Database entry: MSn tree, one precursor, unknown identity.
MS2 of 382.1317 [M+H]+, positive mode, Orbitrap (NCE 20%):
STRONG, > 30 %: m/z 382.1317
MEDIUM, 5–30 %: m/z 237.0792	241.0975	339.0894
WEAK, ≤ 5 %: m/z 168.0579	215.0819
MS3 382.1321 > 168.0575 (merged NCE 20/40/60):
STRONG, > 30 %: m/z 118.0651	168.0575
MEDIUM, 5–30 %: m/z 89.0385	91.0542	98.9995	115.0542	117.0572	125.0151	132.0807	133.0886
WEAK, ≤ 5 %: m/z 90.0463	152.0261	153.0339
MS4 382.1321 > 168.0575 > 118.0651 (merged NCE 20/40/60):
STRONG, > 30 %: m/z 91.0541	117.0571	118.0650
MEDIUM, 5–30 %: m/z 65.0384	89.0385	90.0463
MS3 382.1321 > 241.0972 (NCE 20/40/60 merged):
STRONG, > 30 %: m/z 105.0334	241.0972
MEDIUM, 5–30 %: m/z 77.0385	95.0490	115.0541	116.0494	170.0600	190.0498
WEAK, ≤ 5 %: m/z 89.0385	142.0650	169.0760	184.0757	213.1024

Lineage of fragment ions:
C21H21ClN3O2+ -(C12H10N2O2)-> C9H11ClN+ -(CH3Cl)-> C8H8N+
C21H21ClN3O2+ -(C7H8ClN)-> C14H13N2O2+
{"formula": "C21H20ClN3O2", "smiles": "Cc1ccc(Cl)cc1N1CCN(C(=O)c2cc(-c3ccccc3)on2)CC1"}
